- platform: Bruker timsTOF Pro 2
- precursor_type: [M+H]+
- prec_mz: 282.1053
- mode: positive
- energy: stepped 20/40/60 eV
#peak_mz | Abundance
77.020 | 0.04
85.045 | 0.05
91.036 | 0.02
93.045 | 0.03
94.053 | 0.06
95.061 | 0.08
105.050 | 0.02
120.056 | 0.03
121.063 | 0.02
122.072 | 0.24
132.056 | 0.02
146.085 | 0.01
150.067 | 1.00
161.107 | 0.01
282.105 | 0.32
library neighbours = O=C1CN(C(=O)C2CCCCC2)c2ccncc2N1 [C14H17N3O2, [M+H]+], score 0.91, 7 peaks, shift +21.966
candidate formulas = C13H13F2N3O2 (+1.6 ppm), C10H20ClN3O2S (+5.5 ppm), C7H15F4N3O4 (-6.6 ppm); 22 CHNOPSFCl formulas within 10 ppm
formula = C13H13F2N3O2
groups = amide, lactam, pyridine
smiles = O=C1CN(C(=O)CC2CC(F)(F)C2)c2ccncc2N1
name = 1-[2-(3,3-difluorocyclobutyl)acetyl]-1H,2H,3H,4H-pyrido[3,4-b]pyrazin-3-one
